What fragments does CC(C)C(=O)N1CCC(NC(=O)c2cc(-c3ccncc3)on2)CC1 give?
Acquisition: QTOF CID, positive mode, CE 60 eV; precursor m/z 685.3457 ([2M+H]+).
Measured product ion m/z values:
147.056/23; 147.079/15; 273.135/100
